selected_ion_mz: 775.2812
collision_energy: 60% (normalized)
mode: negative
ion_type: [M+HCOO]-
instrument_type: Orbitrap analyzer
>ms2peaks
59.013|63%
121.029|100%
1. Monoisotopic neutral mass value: 730.2837
2. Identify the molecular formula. C37H46O15
3. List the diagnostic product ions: 59.013 = acetate or sugar cross-ring ion
4. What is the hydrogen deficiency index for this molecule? 15
5. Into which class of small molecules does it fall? Organic acids and derivatives > Carboxylic acids and derivatives
6. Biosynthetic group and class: Terpenoids / Diterpenoids / Jatrophane diterpenoids
7. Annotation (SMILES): C=C1C(OC(C)=O)C(OC(=O)c2ccccc2)C(OC(C)=O)C(C)(C)C2OC(O)(C(C)C2=O)C2(OC(C)=O)CC(C)C(OC(C)=O)C2C1OC(C)=O
8. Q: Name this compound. Kansuinin A
